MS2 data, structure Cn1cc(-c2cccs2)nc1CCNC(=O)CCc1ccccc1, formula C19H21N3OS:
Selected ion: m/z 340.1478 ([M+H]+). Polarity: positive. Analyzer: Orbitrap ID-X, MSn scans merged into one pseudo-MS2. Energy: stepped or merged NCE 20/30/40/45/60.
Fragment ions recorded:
M/Z  height  Annotation
44.9793  7
53.0385  10
80.0494  3  C5H6N+
94.0650  20  C6H8N+
97.0105  34
110.0058  3
111.0262  3
119.0603  7
124.0214  3
132.0681  4
138.0371  43
163.0324  10  C8H7N2S+
176.0403  3  C9H8N2S+
177.0481  3  C9H9N2S+
178.0560  4  C9H10N2S+
179.0637  59  C9H11N2S+
191.0637  100  C10H11N2S+
205.0431  3  C10H9N2OS+
208.0903  44  C10H14N3S+
340.1475  31  C19H22N3OS+
